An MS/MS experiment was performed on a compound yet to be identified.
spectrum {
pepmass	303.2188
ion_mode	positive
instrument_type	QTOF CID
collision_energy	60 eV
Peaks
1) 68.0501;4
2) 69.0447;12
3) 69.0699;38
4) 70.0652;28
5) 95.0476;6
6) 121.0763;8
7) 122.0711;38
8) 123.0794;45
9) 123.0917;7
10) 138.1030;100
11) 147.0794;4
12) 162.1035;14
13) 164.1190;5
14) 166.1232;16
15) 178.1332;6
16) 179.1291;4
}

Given [M+H]+, one obtains M = 303.2188 - 1.0073 = 302.2115 Da.
A 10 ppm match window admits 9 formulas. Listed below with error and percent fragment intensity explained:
C14H27FN4O2 -0.9 ppm, 81%
C17H26N4O +2.9 ppm, 98%
C10H23FN10 +8.0 ppm, 91%
C14H30N4OS -8.3 ppm, 77%
The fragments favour C17H26N4O (+2.9 ppm; RDBE 7).
Main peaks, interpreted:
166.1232 C10H16NO+, loss of C7H11N3
162.1035 C9H12N3+, loss of C8H15NO
138.1030 C7H12N3+, loss of C10H15NO
123.0917 C7H11N2+, loss of C10H16N2O
123.0794 C8H11O+, loss of C9H16N4
122.0711 C6H8N3+, loss of C11H19NO
121.0763 C7H9N2+, loss of C10H18N2O
70.0652 C4H8N+, loss of C13H19N3O; pyrrolinium (proline/pyrrolidine immonium)
69.0699 C5H9+, loss of C12H18N4O
Fragment-to-structure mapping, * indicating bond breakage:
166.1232 *C1CCN(C(=O)C2CCCC2)C1
138.1030 *Nc1ccnc(C(C)C)n1
123.0917 *c1ccnc(C(C)C)n1
121.0763 *c1ccnc(C(C)C)n1
Annotation: CC(C)c1nccc(NC2CCN(C(=O)C3CCCC3)C2)n1, C17H26N4O
Closely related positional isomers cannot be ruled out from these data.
